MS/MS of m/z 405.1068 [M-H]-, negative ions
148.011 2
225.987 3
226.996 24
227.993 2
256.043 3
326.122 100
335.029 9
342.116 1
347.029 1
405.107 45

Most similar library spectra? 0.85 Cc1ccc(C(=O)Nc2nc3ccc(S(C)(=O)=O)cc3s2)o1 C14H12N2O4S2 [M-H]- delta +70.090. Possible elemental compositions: C18H22N4O3S2 (+1.8 ppm), C13H22F3N2O7P (+5.9 ppm), C16H23ClF4O5 (-7.2 ppm), C20H18ClF3N4 (-7.7 ppm); 202 CHNOPSFCl formulas within 10 ppm. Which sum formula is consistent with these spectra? C18H22N4O3S2. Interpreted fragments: 335.029 C13H11N4O3S2-; 326.122 C17H18N4OS-. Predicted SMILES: CCC(CC)n1nc(C)cc1C(=O)Nc1nc2ccc(S(C)(=O)=O)cc2s1. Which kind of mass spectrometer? Bruker timsTOF Pro 2. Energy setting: 40 eV. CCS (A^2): 204.9.
